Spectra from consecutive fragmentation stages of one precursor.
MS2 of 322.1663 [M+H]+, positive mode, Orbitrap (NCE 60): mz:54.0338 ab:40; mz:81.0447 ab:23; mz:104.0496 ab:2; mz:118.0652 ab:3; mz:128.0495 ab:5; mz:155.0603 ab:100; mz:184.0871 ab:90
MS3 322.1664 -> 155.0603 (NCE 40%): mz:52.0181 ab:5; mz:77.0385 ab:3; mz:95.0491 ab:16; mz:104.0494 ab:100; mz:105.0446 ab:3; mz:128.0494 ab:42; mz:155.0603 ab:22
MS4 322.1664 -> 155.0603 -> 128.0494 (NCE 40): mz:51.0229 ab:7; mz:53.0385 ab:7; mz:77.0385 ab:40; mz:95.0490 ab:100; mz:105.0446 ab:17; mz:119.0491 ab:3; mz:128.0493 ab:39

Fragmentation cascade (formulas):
C18H20N5O+ -(C8H13N3O)-> C10H7N2+ -(CHN)-> C9H6N+
1. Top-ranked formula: C18H19N5O
2. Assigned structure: COC1(c2ccnn2C)CN(c2ccnc(-c3ccccc3)n2)C1
